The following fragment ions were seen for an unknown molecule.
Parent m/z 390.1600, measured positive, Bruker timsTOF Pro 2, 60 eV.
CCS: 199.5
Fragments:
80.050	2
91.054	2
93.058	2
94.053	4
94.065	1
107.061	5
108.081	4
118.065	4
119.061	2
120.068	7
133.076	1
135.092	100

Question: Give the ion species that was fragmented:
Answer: [M+H]+
Question: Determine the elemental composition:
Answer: C18H23N5O3S
Question: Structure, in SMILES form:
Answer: C1CCCn2cc(CN(C)S(=O)(=O)c3ccc4c(c3)n(C)c(=O)n4C)nc21
